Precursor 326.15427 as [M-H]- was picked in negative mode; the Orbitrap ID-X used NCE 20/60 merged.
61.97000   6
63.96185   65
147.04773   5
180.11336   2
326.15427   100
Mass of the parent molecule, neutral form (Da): 327.1617. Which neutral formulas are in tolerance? C15H25N3O3S (-0.4 ppm), C13H27FNO5P (+1.4 ppm), C10H26ClN7OS (+2.3 ppm), C12H23F2N3O5 (+3.0 ppm); 17 CHNOPSFCl formulas within 5 ppm. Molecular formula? C15H25N3O3S. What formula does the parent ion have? C15H24N3O3S-. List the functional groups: sulfonamide, pyrazole. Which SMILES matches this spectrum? O=S(=O)(Nc1cnn(CC2CCOCC2)c1)C1CCCCC1.
